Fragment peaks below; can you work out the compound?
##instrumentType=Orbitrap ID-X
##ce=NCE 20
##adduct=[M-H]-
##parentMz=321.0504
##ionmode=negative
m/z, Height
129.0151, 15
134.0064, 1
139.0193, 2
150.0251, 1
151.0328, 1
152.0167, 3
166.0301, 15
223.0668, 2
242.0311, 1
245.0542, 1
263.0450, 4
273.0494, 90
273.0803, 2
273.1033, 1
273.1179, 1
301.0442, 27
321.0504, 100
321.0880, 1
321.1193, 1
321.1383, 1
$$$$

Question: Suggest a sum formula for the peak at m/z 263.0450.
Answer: C13H9F2N2S-
Question: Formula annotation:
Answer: C15H12F2N2O2S
Question: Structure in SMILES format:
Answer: Cc1sc(NC(=O)COc2ccc(F)cc2F)c(C#N)c1C
